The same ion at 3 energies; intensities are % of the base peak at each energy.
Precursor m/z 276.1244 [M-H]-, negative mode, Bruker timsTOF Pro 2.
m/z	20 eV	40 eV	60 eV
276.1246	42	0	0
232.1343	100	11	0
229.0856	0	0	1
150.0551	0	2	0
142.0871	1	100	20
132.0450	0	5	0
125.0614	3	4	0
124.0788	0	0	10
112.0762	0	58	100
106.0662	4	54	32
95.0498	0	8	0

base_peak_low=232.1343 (C14H18NO2-); base_peak_high=112.0762 (C6H10NO-)
Which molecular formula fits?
C15H19NO4
Structure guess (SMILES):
Cc1ccc(C(=O)O)cc1NC(=O)CC1CCOCC1
